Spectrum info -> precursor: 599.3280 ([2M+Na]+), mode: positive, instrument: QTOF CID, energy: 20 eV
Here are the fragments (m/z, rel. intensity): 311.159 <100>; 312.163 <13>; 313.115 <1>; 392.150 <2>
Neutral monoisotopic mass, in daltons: 288.1699. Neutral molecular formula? C14H20N6O. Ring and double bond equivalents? 8.
